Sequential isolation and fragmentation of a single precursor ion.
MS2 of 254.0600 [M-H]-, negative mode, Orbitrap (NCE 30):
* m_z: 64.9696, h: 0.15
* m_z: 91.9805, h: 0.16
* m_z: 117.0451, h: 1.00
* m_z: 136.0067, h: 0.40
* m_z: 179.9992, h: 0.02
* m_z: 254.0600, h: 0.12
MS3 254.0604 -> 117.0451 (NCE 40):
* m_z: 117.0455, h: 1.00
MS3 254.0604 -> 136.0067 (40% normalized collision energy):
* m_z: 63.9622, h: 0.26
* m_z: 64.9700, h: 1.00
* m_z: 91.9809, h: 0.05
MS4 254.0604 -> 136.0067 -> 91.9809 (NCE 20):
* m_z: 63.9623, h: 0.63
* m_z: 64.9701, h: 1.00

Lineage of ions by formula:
C10H12N3O3S- -(C3H7NO3S)-> C7H5N2-
C10H12N3O3S- -(C7H6N2)-> C3H6NO3S- -(C2H4O)-> CH2NO2S-
Formula	C10H13N3O3S
Smiles	CC(O)CNS(=O)(=O)c1c[nH]c2ncccc12
